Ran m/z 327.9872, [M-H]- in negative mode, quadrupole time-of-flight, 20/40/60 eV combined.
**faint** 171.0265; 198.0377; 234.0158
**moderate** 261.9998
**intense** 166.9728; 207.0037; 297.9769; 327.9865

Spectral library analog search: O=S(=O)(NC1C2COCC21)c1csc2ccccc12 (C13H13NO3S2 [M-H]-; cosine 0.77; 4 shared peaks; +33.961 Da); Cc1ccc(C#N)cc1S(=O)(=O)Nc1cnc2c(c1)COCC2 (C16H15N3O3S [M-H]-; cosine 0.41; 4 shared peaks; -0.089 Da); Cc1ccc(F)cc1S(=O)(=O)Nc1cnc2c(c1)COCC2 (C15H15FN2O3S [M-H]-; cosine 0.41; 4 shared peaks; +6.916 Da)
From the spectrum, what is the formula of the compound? C13H12ClNO3S2
Interpreted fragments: 297.9769 C12H9ClNO2S2-; 261.9998 C12H8NO2S2-; 166.9728 C8H4ClS-
Mass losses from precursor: CH2O (formaldehyde) to 297.9769
Assigned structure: O=S(=O)(NC1C2COCC21)c1sc2ccccc2c1Cl
Compound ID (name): 3-chloro-N-[(1R,5S,6R)-3-oxabicyclo[3.1.0]hexan-6-yl]-1-benzothiophene-2-sulfonamide
